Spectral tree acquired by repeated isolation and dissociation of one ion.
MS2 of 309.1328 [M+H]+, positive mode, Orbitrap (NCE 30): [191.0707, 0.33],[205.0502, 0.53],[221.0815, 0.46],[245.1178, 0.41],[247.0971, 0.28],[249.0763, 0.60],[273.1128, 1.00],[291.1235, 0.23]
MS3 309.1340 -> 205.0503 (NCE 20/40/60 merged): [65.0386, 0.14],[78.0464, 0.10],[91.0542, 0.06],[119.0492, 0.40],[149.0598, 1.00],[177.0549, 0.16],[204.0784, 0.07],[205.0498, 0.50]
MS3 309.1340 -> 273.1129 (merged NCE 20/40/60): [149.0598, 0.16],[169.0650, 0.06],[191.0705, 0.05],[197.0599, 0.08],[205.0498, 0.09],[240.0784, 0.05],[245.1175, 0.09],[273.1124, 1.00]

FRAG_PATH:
C16H21O6+ -(C5H12O2)-> C11H9O4+
C16H21O6+ -(H4O2)-> C16H17O4+
formula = C16H20O6
smiles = COc1cc(OC)c2c(=O)oc(CC(O)CC(C)O)cc2c1
